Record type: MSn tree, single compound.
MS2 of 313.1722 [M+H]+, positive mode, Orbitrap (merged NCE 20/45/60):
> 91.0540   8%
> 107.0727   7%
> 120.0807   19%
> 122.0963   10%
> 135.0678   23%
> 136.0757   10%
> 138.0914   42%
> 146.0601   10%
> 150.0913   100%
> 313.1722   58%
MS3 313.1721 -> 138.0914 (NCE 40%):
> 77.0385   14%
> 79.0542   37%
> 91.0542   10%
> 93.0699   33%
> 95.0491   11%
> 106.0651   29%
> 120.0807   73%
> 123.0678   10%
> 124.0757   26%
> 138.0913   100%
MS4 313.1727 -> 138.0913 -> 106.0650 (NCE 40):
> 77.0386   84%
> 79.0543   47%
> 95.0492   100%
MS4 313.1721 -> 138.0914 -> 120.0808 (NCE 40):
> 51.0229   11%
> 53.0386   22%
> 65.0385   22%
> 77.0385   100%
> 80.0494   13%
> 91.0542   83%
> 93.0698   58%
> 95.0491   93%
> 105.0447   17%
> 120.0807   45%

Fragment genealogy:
C16H23F2N2O2+ -(C8H11F2NO)-> C8H12NO+ -(CH4O)-> C7H8N+
C16H23F2N2O2+ -(C8H11F2NO)-> C8H12NO+ -(H2O)-> C8H10N+
Elemental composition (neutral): C16H22F2N2O2. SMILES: COc1nc(C)cc(C)c1CNC(=O)C1CCC(F)(F)CC1.
